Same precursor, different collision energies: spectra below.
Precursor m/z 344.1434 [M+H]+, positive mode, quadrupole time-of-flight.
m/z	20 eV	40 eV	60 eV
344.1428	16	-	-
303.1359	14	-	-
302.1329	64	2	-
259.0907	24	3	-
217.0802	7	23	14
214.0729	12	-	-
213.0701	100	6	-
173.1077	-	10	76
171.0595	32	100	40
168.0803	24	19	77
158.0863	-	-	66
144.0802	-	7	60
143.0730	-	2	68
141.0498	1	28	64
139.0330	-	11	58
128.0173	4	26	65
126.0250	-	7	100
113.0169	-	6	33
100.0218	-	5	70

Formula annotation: C18H21N3O2S
Report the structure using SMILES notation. C#Cc1cccc(N(C)Cc2csc(N(CCOC)C(C)=O)n2)c1
